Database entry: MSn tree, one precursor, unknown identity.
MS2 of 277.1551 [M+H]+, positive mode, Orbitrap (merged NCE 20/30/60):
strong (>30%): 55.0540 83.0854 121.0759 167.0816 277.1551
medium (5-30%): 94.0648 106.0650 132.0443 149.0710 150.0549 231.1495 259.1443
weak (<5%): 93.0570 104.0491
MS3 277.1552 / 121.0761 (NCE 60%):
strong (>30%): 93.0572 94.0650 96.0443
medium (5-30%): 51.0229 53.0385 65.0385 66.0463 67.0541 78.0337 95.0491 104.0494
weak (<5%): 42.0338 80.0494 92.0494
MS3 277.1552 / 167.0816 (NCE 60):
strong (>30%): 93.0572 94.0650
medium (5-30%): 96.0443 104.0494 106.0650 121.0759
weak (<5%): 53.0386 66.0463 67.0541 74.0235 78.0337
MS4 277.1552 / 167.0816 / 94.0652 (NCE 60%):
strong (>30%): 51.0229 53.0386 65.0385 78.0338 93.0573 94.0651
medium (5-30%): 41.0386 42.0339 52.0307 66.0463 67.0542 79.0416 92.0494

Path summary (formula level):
C15H21N2O3+, minus C8H12O3 gives C7H9N2+
C15H21N2O3+, minus C7H10O gives C8H11N2O2+, minus C2H3NO2 gives C6H8N+
Question: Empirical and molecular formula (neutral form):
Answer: C15H20N2O3
Question: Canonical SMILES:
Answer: O=C(NC(Cc1ccccn1)C(=O)O)C1CCCCC1
